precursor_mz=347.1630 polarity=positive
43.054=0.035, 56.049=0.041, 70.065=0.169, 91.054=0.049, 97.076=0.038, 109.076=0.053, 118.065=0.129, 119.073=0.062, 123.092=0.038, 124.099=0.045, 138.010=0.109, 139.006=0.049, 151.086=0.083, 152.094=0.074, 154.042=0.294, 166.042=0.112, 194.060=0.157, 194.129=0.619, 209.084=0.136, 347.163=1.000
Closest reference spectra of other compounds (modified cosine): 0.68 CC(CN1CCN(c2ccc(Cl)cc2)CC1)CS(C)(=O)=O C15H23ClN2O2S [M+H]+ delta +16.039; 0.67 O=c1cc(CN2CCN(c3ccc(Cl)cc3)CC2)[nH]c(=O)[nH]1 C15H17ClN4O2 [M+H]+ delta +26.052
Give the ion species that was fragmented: [M+H]+
Neutral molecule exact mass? 346.1560
Which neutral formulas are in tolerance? C18H23ClN4O (-0.9 ppm), C23H22O3 (-3.4 ppm), C14H24FN4O3P (-3.7 ppm); 33 CHNOPSFCl formulas within 5 ppm
Which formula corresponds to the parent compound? C18H23ClN4O
Compound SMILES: CC(C)c1nc(=O)cc(CN2CCN(c3ccccc3Cl)CC2)[nH]1
Instrument: Orbitrap ID-X, MSn scans merged into one pseudo-MS2
CE: stepped or merged NCE 20/40/45/60
